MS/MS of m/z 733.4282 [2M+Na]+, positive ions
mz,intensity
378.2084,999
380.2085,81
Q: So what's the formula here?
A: C19H33NO3S
Q: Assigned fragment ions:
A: 378.2084 C19H33NNaO3S+
Q: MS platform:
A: Bruker timsTOF Pro 2
Q: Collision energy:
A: 60 eV
Q: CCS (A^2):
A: 279.4
